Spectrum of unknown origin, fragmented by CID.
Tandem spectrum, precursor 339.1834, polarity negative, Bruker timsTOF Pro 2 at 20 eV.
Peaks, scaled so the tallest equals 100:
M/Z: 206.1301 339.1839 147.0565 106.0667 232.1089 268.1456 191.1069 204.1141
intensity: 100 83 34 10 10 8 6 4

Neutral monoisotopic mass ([M-H]-): 339.1834 + 1.0073 = 340.1907 Da
Formula: C19H24N4O2, +2.2 ppm, RDBE 10 (one of 37 candidates at 10 ppm).
Working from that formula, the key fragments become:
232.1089 C12H14N3O2-, loss of C7H9N
206.1301 C11H16N3O-, loss of C8H7NO
204.1141 C11H14N3O-, loss of C8H9NO
147.0565 C8H7N2O-, loss of C11H16N2O
106.0667 C7H8N-, loss of C12H15N3O2
The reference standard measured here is 2-(N-methyl-1-{2-[(propan-2-yl)amino]pyridin-3-yl}formamido)-N-(4-methylphenyl)acetamide, C19H24N4O2, n1cccc(C(=O)N(C)CC(=O)Nc2ccc(C)cc2)c1NC(C)C.
